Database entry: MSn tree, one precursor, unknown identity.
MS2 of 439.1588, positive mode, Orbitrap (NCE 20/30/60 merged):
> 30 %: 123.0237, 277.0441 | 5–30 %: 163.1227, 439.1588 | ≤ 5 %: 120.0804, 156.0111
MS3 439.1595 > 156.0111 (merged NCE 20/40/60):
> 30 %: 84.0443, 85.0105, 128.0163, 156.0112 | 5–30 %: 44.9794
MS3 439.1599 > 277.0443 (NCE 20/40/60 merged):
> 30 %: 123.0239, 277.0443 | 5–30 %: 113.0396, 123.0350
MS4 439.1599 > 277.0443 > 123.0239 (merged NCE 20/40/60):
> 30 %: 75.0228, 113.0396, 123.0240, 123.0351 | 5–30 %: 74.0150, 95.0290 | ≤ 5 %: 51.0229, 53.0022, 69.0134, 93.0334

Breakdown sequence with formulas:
C23H24FN4O2S+ -(C10H14N2)-> C13H10FN2O2S+ -(C6H6N2OS)-> C7H4FO+
Give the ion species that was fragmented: [M+H]+
Based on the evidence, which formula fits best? C23H23FN4O2S
Compound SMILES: C1CN(C(=O)CCc2csc(NC(=O)c3ccc(F)cc3)n2)CCN1c1ccccc1
